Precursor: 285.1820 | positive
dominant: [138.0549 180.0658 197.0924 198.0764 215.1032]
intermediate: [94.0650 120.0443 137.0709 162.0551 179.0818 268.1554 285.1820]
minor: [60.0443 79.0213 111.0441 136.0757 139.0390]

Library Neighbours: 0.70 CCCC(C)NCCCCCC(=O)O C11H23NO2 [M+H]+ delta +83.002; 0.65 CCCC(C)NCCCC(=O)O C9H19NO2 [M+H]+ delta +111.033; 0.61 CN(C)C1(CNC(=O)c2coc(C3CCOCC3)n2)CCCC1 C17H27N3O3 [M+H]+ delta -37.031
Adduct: [M+H]+
Formula: C14H24N2O4
Fragments: 215.1032 C9H15N2O4+; 198.0764 C9H12NO4+; 197.0924 C9H13N2O3+; 180.0658 C9H10NO3+; 138.0549 C7H8NO2+
Smiles: CCC(CC)OC1C=C(C(=O)O)CC(N)C1NC(C)=O
Name: Oseltamivir acid
Instrument: Orbitrap ID-X
Collision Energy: 15% (normalized)
